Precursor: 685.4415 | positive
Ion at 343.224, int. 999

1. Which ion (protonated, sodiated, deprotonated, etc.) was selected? [2M+H]+
2. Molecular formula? C18H26N6O
3. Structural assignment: Cc1n[nH]c(C)c1CCC(=O)N1CCCC1Cn1cc(C2CC2)nn1
4. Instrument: Bruker timsTOF Pro 2
5. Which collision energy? 20 eV
6. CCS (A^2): 252.5
